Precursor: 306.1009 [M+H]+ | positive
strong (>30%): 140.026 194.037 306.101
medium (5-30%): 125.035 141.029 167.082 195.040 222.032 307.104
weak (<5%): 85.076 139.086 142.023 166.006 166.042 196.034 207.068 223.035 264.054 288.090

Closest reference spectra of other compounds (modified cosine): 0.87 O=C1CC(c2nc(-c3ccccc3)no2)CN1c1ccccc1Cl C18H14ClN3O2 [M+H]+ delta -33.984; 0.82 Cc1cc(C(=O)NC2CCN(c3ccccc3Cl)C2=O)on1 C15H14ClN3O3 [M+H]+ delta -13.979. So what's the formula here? C15H16ClN3O2. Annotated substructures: lactam, benzene ring, aryl chloride. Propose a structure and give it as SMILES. CC(C)c1noc(C2CC(=O)N(c3ccccc3Cl)C2)n1. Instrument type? Bruker timsTOF Pro 2. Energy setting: 20 eV. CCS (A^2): 170.9.
